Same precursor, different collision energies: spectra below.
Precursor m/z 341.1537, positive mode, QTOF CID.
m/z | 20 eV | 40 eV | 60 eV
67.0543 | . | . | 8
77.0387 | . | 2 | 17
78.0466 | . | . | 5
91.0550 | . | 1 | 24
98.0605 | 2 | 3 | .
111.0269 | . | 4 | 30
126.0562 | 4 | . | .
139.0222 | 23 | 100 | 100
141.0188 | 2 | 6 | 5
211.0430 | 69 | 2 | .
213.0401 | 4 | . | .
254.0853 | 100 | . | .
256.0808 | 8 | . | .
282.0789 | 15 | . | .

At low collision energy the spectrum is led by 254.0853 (C12H16NO3S+); at high energy, 139.0222 (C7H7OS+) takes over.
- Precursor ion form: [M+H]+
- Composition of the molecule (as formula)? C16H24N2O4S
- Name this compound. 2-[3-(4-methylbenzenesulfonyl)propanamido]-N-propylpropanamide
- SMILES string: c1(S(=O)(=O)CCC(=O)NC(C)C(=O)NCCC)ccc(C)cc1
